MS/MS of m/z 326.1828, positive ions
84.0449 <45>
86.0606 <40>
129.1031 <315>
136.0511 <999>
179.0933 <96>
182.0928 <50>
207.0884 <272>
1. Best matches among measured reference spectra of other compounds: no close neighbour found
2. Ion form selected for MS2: [M+H]+
3. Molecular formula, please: C14H23N5O4
4. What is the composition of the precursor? C14H24N5O4+
5. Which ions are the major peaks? 207.0884 C9H11N4O2+; 182.0928 C8H12N3O2+; 179.0933 C8H11N4O+; 136.0511 C6H6N3O+; 129.1031 C6H13N2O+; 86.0606 C4H8NO+; 84.0449 C4H6NO+
6. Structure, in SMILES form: CCOC(=O)c1cnn(C)c1NC(=O)CN(C)CC(=O)N(C)C
7. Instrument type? Bruker timsTOF Pro 2
8. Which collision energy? 40 eV
9. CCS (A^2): 178.5
